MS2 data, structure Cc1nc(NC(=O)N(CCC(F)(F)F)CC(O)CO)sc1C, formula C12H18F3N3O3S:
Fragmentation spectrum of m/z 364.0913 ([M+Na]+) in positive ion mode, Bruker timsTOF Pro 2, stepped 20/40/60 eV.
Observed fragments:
intense: 210.072 [C6H12F3NNaO2+] 364.094 [C12H18F3N3NaO3S+]
moderate: 126.043 140.078 175.040 195.125 252.046
faint: 149.098 165.056 223.113
Ion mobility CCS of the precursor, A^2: 180.9
